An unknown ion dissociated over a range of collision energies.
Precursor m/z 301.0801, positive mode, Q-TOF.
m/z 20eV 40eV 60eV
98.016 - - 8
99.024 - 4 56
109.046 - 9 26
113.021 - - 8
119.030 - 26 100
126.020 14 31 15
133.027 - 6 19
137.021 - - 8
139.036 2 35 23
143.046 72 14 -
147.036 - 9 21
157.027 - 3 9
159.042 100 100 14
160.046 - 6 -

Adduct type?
[M+H]+
Exercise: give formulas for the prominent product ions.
159.042 C8H6F3+; 143.046 C5H7N2O3+; 133.027 C6H4F3+; 126.020 C5H4NO3+
What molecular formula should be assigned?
C13H11F3N2O3
Compound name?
3-methoxy-N-[1-(3,4,5-trifluorophenyl)ethyl]-1,2-oxazole-5-carboxamide
Top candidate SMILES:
COc1cc(C(=O)NC(C)c2cc(F)c(F)c(F)c2)on1
